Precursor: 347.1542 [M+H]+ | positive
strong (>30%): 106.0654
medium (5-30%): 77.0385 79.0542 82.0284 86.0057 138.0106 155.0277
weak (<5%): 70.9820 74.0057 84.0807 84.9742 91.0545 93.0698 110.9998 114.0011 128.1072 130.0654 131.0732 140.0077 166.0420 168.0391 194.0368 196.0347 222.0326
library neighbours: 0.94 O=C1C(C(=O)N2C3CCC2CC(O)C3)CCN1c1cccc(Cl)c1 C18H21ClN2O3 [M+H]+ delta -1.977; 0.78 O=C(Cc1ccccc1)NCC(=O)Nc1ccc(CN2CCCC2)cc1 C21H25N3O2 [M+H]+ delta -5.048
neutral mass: 346.1463
formula: C17H22N4O2S
diagnostic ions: 91.0545 = benzyl/tropylium, 77.0385 = phenyl
smiles: C(=O)(CCC)Nc1ccc(CNC(=O)c2c(C)nsc2NC)cc1
name: N-[(4-butanamidophenyl)methyl]-3-methyl-5-(methylamino)-1,2-thiazole-4-carboxamide
instrument: Bruker timsTOF Pro 2
collision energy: 60 eV
ccs: 186.5
